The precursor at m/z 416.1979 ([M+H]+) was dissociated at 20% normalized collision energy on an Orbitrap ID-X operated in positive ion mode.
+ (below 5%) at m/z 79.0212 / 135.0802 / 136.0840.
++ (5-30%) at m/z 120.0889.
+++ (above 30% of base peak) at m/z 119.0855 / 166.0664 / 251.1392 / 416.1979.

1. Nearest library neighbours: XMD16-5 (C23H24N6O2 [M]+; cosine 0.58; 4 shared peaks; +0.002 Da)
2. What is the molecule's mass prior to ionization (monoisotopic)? 415.1907
3. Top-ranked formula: C22H26FN3O4
4. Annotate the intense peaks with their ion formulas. 251.1392 C13H19N2O3+; 166.0664 C9H9FNO+
5. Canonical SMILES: c1(C(=O)NCCN2CCN(c3cccc4c3OCC(CO)O4)CC2)ccc(F)cc1
6. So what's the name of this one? Flesinoxan
